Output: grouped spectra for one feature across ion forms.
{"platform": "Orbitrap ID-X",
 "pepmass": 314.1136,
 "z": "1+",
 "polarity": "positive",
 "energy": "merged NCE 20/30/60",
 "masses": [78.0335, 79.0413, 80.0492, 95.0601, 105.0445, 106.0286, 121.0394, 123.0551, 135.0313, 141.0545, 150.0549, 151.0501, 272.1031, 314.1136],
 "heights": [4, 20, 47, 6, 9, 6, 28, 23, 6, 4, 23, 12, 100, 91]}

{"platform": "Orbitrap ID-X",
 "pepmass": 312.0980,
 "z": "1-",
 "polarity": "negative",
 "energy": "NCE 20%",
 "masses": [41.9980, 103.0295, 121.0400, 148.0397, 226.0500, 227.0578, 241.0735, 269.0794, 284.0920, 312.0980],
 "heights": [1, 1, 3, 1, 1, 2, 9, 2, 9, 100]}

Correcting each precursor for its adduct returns 313.1063 from 314.1136 as [M+H]+, 313.1053 from 312.0980 as [M-H]-.
{"formula": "C16H15N3O4", "fragments": "from the [M-H]- precursor, 121.0400 C6H5N2O-", "smiles": "COc1cc(C=NNC(=O)c2ccncc2)ccc1OC(C)=O"}
